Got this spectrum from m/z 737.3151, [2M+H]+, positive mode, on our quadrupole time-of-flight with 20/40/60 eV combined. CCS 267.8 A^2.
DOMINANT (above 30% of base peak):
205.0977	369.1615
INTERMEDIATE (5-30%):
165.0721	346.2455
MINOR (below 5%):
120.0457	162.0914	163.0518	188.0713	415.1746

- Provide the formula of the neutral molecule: C21H21FN2O3
- Deduce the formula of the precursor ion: C42H43F2N4O6+
- Label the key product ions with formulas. 205.0977 C11H13N2O2+
- Substructures: amide, benzene ring, aryl fluoride
- Name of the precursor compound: 4-cyclopropaneamido-N-(9-fluoro-2,3,4,5-tetrahydro-1-benzoxepin-5-yl)benzamide
- What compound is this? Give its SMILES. O=C(NC1CCCOc2c(F)cccc21)c1ccc(NC(=O)C2CC2)cc1
